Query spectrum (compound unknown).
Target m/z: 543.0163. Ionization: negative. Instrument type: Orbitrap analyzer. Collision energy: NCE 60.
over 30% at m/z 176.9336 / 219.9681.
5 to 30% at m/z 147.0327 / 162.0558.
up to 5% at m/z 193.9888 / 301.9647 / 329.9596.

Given [M-H]-, one obtains M = 543.0163 + 1.0073 = 544.0236 Da.
Accurate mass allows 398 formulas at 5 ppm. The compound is C23H17Cl2F3N2O4S (-0.4 ppm, 14 rings plus double bonds).
What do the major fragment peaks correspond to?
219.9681 C7HF3NO2S-, loss of C16H15Cl2NO2
193.9888 C6H3F3NOS-, loss of C17H13Cl2NO3
176.9336 C6H3Cl2S-, loss of C17H13F3N2O4
162.0558 C9H8NO2-, loss of C14H8Cl2F3NO2S
The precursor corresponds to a C23H17Cl2F3N2O4S species with structure COc1cc2c(cc1OC)CN(C(=O)c1c(Sc3c(Cl)cccc3Cl)cc(C(F)(F)F)[nH]c1=O)C2.
